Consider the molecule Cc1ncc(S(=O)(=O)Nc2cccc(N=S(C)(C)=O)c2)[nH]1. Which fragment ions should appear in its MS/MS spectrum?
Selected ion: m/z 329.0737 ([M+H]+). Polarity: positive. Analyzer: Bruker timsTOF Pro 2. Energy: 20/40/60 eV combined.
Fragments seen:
Mass	184.067	251.061	146.072	329.074	169.044	154.021	187.098	129.013	94.054	119.061	145.007	122.048
Intensity	100	61	42	30	20	18	15	14	14	13	11	9
ion	C8H12N2OS+	-	-	C12H17N4O3S2+	C7H9N2OS+	-	-	C4H5N2OS+	-	-	C4H5N2O2S+	-
CCS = 169.0
